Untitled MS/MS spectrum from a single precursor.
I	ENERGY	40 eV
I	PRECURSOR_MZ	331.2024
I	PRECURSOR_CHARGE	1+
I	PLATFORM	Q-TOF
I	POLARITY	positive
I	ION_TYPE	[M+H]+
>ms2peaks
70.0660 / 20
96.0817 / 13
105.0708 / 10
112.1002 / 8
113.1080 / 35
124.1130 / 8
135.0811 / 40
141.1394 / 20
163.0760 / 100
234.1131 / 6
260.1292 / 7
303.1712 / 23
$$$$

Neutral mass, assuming [M+H]+: 331.2024 - 1.0073 = 330.1951 Da.
Candidates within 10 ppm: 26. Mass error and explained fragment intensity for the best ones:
C19H26N2O3 +2.4 ppm, 93%
C14H27ClN6O +5.0 ppm, 93%
C13H27N6O2P +5.5 ppm, 93%
Coverage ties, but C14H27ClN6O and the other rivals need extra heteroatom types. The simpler C19H26N2O3 is right (+2.4 ppm; RDBE 8).
Major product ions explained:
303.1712 C17H23N2O3+, loss of ethylene (C2H4)
163.0760 C10H11O2+, loss of C9H16N2O
141.1394 C8H17N2+, loss of C11H10O3
135.0811 C9H11O+, loss of C10H16N2O2
113.1080 C6H13N2+, loss of C13H14O3
Verdict: COc1ccc2c(c1)CC(C(=O)N1CCC(N3CCCC3)C1)CO2 (formula C19H26N2O3).
